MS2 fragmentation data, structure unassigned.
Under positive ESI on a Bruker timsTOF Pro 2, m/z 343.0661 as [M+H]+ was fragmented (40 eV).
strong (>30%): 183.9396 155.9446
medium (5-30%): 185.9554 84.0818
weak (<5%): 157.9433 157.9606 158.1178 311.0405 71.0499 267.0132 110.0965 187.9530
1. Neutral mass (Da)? 342.0579
2. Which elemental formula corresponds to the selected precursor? C14H20BrN2O3+
3. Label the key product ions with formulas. 185.9554 C6H5BrNO+, 183.9396 C6H3BrNO+, 157.9606 C5H5BrN+, 155.9446 C5H3BrN+, 84.0818 C5H10N+
4. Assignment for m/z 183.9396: C6H3BrNO+
5. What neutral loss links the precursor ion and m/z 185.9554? C8H15NO2
6. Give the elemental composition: C14H19BrN2O3
7. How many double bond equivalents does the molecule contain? 6
8. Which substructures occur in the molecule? amide, methoxy, pyridine, morpholine, aryl bromide
9. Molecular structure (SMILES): COCC1CN(C(=O)c2cncc(Br)c2)CC(C)(C)O1
